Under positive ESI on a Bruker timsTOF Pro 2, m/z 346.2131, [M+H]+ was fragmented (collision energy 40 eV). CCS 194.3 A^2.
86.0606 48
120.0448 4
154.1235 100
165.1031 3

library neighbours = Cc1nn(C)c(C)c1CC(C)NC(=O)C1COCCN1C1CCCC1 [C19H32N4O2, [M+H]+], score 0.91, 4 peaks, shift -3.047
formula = C19H27N3O3
rdbe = 8
groups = amide, tertiary amine, benzene ring, morpholine
smiles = CCNC(=O)c1ccc(NC(=O)C2COCCN2CC2CCC2)cc1
name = 4-(cyclobutylmethyl)-N-[4-(ethylcarbamoyl)phenyl]morpholine-3-carboxamide
